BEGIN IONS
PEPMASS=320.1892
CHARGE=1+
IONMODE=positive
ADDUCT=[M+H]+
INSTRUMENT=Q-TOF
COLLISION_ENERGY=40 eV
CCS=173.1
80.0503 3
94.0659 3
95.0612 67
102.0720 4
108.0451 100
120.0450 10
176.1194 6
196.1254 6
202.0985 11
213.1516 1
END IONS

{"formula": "C16H22FN5O", "smiles": "n1ccc(CN2CC(F)CC2CNC(=O)c2cc[nH]c2C)n1C"}
